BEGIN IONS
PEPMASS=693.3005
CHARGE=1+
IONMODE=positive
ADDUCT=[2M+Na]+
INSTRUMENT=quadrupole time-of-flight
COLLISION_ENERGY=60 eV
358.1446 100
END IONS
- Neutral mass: 335.1555
- Write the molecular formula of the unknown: C18H25NO3S
- Can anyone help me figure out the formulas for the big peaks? 358.1446 C18H25NNaO3S+
